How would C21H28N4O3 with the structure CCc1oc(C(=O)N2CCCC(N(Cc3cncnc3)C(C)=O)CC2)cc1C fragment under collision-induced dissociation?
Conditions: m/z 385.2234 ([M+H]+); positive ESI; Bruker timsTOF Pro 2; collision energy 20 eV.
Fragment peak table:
137.060:162 231.162:28 232.134:65 233.140:96 234.149:256 275.151:684 343.213:205 385.224:999
